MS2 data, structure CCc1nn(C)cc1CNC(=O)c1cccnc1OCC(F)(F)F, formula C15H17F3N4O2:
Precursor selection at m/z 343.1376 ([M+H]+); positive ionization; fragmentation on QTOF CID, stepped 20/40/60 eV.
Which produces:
# Large [30-100%]
123.092 [C7H11N2+]	343.138 [C15H18F3N4O2+]
# Medium [5-30%]
204.027 [C8H5F3NO2+]	111.092 [C6H11N2+]	96.025	95.061 [C5H7N2+]
# Small [0-5%]
176.032 [C7H5F3NO+]	82.065 [C5H8N+]	83.061 [C4H7N2+]	108.069
Ion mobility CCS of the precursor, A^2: 176.6
